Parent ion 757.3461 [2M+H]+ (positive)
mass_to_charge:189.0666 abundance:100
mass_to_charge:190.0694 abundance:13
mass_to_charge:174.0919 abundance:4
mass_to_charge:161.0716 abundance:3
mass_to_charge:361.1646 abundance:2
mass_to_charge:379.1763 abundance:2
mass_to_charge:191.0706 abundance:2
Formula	C21H22N4O3
Fragments	189.0666 C10H9N2O2+, 174.0919 C11H12NO+, 161.0716 C9H9N2O+
Smiles	CC1CC(NC(=O)c2ccc3oc(N(C)C)nc3c2)C(=O)N1c1ccccc1
Name	2-(dimethylamino)-N-(5-methyl-2-oxo-1-phenylpyrrolidin-3-yl)-1,3-benzoxazole-5-carboxamide
Instrument	Bruker timsTOF Pro 2
Collision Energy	60 eV
Ccs	265.4
